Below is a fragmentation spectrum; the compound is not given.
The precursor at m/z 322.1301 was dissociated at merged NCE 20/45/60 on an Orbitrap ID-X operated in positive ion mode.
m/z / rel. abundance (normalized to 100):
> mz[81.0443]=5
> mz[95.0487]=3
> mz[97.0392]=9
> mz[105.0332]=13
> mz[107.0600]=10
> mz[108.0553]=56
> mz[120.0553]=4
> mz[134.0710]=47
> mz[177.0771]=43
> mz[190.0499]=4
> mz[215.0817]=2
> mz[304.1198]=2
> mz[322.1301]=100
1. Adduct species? [M+H]+
2. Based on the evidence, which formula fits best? C17H15N5O2
3. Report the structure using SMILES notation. C1C(NC(=O)c2cc(-c3ccccc3)on2)CN1c1cnccn1
